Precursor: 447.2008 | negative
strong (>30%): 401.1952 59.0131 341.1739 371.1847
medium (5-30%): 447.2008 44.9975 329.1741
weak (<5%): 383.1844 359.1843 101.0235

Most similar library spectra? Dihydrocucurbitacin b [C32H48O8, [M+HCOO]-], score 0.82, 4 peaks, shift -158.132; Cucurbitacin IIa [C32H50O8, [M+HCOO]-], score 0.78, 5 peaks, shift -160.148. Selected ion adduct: [M+HCOO]-. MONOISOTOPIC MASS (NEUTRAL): 402.2042. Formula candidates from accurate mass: C18H37Cl2FN2S (-3.1 ppm), C23H30O6 (-4.1 ppm), C11H30N8O6S (+4.2 ppm), C15H30F3N4O3P (+4.6 ppm); 46 CHNOPSFCl formulas within 5 ppm. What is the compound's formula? C23H30O6. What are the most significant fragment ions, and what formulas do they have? 401.1952 C23H29O6-, 371.1847 C22H27O5-, 341.1739 C21H25O4-, 59.0131 C2H3O2-, 44.9975 CHO2-. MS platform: Orbitrap ID-X. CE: 15% (normalized).
